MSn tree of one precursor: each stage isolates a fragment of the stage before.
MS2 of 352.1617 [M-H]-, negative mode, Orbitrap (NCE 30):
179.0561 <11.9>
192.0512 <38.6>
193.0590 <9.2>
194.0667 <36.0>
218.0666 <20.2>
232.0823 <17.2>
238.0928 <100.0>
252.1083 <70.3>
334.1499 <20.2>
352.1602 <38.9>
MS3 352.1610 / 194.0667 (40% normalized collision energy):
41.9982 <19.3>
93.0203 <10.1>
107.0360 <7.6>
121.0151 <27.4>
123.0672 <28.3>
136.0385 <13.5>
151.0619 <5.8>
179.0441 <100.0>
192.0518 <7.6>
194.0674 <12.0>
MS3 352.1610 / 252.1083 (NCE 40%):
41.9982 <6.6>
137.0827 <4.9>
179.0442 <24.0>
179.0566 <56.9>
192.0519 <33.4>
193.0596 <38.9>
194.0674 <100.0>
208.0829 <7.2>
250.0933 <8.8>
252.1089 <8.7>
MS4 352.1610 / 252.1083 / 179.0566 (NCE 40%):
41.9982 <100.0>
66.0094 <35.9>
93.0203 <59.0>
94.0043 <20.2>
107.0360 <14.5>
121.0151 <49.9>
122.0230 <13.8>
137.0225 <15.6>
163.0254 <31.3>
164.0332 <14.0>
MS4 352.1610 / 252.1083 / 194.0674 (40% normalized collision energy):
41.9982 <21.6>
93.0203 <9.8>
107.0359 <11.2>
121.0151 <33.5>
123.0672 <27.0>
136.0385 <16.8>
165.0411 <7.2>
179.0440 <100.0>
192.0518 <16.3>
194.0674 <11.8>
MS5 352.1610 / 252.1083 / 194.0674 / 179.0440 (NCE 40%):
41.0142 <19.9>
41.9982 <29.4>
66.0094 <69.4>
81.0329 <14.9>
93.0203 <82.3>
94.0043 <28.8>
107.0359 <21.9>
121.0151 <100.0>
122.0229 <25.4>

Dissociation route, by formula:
C15H22N5O5-, minus C5H8O2 gives C10H14N5O3-, minus C3H7NO gives C7H7N4O2-
C15H22N5O5-, minus C5H8O2 gives C10H14N5O3-, minus C3H6O gives C7H8N5O2-, minus CH3 gives C6H5N5O2-
Formula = C15H23N5O5
Smiles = C=CCOCC(O)Cn1c(NCC(C)O)nc2c1c(=O)[nH]c(=O)n2C
Name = 7-(3-(allyloxy)-2-hydroxypropyl)-8-((2-hydroxypropyl)amino)-3-methyl-1H-purine-2,6(3H,7H)-dione
